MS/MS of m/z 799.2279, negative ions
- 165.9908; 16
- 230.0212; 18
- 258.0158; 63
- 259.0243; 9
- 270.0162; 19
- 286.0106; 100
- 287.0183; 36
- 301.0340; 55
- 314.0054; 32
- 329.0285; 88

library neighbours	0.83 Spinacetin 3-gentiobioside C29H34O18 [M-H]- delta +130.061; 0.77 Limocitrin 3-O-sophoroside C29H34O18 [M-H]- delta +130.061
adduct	[M-H]-
neutral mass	800.2375
formula	C35H44O21
fragments	329.0285 C16H9O8-, 301.0340 C15H9O7-
class	Flavonoid glycosides
groups	phenol, alcohol, methoxy, glycoside, benzene ring
smiles	COc1cc(-c2oc3cc(O)c(OC)c(O)c3c(=O)c2OC2OC(COC3OC(C)C(O)C(O)C3O)C(O)C(O)C2OC2OC(C)C(O)C(O)C2O)ccc1O
instrument	Orbitrap ID-X
collision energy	NCE 60
